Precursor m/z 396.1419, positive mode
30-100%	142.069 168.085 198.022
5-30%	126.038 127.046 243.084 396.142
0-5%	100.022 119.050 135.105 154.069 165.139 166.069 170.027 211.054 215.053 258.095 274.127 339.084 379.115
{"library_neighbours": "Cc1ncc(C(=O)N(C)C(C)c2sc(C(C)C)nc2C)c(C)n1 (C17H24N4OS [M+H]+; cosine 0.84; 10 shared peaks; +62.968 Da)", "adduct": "[M+H]+", "neutral_mass": "395.1337", "formula": "C18H25N3O3S2", "smiles": "Cc1ccc(S(N)(=O)=O)cc1C(=O)N(C)C(C)c1sc(C(C)C)nc1C", "name": "N,2-dimethyl-N-{1-[4-methyl-2-(propan-2-yl)-1,3-thiazol-5-yl]ethyl}-5-sulfamoylbenzamide", "instrument": "Bruker timsTOF Pro 2", "collision_energy": "40 eV", "ccs": "185.4"}
